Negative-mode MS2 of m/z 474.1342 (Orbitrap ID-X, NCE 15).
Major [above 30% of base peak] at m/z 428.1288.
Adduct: [M+HCOO]-
Formula: C21H23N3O5S
Fragments: 428.1288 C21H22N3O5S-
Class: Benzenoids > Benzene and substituted derivatives
Smiles: c1(NC(C)=O)ccc(S(=O)(=O)N2CCC3(C2)C(=O)N(C)c2ccc(OC)cc23)cc1
Name: N-[4-({5-METHOXY-1-METHYL-2-OXO-1,2-DIHYDROSPIRO[INDOLE-3,3'-PYRROLIDIN]-1'-YL}SULFONYL)PHENYL]ACETAMIDE
